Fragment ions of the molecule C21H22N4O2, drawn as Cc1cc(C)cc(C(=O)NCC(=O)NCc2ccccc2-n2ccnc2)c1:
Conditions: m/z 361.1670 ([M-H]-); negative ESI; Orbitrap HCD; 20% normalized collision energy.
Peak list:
strong (>30%): 361.167 [C21H21N4O2-]
medium (5-30%): 67.030 [C3H3N2-] 148.077 [C9H10NO-]
weak (<5%): 293.128
